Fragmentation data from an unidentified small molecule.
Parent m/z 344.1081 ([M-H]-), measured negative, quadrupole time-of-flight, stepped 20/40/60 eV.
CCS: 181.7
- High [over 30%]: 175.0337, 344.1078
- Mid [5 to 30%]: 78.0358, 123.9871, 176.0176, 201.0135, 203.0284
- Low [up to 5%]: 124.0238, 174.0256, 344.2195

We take [M-H]-, so the intact neutral weighs 344.1081 + 1.0073 = 345.1154 Da.
Mass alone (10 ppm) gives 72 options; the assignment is C17H19N3O3S, error +1.9 ppm, RDBE 10.
Given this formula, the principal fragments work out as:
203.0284 C10H7N2OS-, loss of C7H11NO2
201.0135 C10H5N2OS-, loss of C7H13NO2
176.0176 C9H6NOS-, loss of C8H12N2O2
175.0337 C9H7N2S-, loss of C8H11NO3
123.9871 C5H2NOS-, loss of C12H16N2O2
Which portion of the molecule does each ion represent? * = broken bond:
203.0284 *c1sccc1NC(=O)c1ccncc1
201.0135 *c1sccc1NC(=O)c1ccncc1
Our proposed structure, O=C(Nc1ccsc1C(=O)NCC1CCCCO1)c1ccncc1, matches the formula C17H19N3O3S.
Remember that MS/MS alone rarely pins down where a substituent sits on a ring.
